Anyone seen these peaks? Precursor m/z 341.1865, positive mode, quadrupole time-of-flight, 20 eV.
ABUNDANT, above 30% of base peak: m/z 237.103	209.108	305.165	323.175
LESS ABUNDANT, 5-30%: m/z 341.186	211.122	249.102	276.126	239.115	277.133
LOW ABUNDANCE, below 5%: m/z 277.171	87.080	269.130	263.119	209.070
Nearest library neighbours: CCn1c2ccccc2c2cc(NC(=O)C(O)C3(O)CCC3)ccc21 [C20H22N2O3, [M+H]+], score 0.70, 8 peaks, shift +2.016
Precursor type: [M+H]+
Formulas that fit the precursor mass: C14H30Cl2N4O (-1.3 ppm), C20H24N2O3 (+1.6 ppm), C17H28N2O3S (-8.3 ppm), C17H25F5O (-9.8 ppm); 42 CHNOPSFCl formulas within 10 ppm
Give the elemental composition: C20H24N2O3
Which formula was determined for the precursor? C20H25N2O3+
Which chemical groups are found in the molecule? amide; alcohol; benzene ring; indole
What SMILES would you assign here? CCn1c2ccccc2c2cc(NC(=O)C(O)C(C)(O)CC)ccc21
Exam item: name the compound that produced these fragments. N-(9-ethyl-9H-carbazol-3-yl)-2,3-dihydroxy-3-methylpentanamide
